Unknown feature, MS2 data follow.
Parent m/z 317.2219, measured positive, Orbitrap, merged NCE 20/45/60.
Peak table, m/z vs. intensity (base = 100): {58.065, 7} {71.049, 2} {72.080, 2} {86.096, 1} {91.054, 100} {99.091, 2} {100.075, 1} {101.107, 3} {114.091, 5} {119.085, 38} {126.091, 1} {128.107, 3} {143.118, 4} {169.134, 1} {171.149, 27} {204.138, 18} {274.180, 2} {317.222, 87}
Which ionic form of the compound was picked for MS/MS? [M+H]+
Determine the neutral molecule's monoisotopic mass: 316.2151
Loss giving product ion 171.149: C10H10O
Which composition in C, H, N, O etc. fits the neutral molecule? C19H28N2O2
Report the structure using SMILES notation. CCC(C(=O)N1CCCN(C2CCOC2)CC1)c1ccccc1
